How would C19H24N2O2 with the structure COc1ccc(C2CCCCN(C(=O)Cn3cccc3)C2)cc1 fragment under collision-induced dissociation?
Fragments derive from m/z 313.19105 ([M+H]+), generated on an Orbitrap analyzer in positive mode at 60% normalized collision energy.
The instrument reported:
strong (>30%): 80.04907 [C5H6N+] 121.06438 [C8H9O+]
medium (5-30%): 79.05380 [C6H7+] 81.06952 [C6H9+]
weak (<5%): 91.05396 [C7H7+]
